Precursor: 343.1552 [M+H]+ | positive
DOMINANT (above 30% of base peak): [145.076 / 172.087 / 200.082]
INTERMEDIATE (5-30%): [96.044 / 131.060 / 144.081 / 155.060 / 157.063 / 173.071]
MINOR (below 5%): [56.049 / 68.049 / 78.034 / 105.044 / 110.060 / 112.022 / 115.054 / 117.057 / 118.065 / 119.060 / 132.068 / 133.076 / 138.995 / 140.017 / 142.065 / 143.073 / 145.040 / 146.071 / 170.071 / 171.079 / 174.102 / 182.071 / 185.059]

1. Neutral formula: C21H18N4O
2. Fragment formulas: 200.082 C11H10N3O+; 172.087 C10H10N3+; 155.060 C10H7N2+
3. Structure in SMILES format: CCc1c(C(=O)Nc2cccc3ccccc23)cnn1-c1ccccn1
4. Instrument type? Orbitrap ID-X
5. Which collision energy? NCE 60%
